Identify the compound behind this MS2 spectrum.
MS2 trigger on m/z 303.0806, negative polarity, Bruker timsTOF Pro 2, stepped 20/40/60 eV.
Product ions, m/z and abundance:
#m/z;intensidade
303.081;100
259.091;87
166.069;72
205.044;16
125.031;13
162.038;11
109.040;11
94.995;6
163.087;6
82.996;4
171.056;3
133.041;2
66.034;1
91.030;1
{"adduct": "[M-H]-", "formula": "C15H16N2O3S", "name": "1-{1-[(thiophen-2-yl)methyl]-1H-pyrrole-2-carbonyl}pyrrolidine-3-carboxylic acid", "smiles": "O=C(O)C1CCN(C(=O)c2cccn2Cc2cccs2)C1"}
